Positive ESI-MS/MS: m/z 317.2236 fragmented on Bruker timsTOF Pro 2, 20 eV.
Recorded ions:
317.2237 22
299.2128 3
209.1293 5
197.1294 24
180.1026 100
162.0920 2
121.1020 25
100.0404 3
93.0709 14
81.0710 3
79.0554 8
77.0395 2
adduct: [M+H]+
formula: C19H28N2O2
smiles: CC(C)(C)c1cnc(CCC(=O)N2CC3(CCC3)C2C2CC2)o1
name: 3-(5-tert-butyl-1,3-oxazol-2-yl)-1-{1-cyclopropyl-2-azaspiro[3.3]heptan-2-yl}propan-1-one
